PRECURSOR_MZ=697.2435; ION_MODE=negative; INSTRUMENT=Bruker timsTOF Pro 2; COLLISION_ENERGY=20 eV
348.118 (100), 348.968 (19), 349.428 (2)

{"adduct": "[2M-H]-", "neutral_mass": "349.1249", "formula": "C14H18F3N3O4", "fragments": "348.118 C14H17F3N3O4-", "rdbe": "6"}
